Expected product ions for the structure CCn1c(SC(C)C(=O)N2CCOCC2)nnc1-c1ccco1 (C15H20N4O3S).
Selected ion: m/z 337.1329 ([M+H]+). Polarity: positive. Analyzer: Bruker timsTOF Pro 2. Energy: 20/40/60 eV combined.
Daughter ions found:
{"mz": [94.029, 114.092, 135.056, 194.039, 222.070, 250.065, 337.133], "height": [27, 38, 7, 6, 19, 100, 9], "label": ["C5H4NO+", "C6H12NO+", "", "C8H8N3OS+", "C10H12N3OS+", "C11H12N3O2S+", "C15H21N4O3S+"]}
CCS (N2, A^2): 177.1
